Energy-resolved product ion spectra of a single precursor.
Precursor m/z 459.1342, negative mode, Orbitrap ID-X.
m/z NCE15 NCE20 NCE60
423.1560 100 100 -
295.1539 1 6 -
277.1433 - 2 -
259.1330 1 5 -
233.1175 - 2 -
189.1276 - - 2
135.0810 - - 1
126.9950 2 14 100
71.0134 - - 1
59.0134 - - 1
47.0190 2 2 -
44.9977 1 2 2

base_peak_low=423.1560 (C22H28ClO6-); base_peak_high=126.9950 (C6H4ClO-)
adduct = [M+Cl]-
fragments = 423.1560 C22H28ClO6-; 126.9950 C6H4ClO-
formula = C22H29ClO6
smiles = O=C(O)CCCC=CCC1C(O)CC(O)C1C=CC(O)COc1cccc(Cl)c1
name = cloprostenol
